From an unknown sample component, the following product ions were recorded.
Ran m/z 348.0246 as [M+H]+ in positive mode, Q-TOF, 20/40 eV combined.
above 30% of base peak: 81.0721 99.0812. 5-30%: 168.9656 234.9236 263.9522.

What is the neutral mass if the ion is [M+H]+? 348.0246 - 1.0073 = 347.0173 Da.
Allowing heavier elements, C13H18BrNO3S fits at -5.1 ppm (RDBE 5).
Explained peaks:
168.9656 C7H6Br+, loss of C6H13NO3S
99.0812 C6H11O+, loss of C7H8BrNO2S
Assign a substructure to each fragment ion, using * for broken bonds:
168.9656 *c1ccc(Br)cc1C
99.0812 *C(C)C1CCOC1
Identified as Cc1cc(Br)ccc1S(=O)(=O)NC(C)C1CCOC1 (molecular formula C13H18BrNO3S).
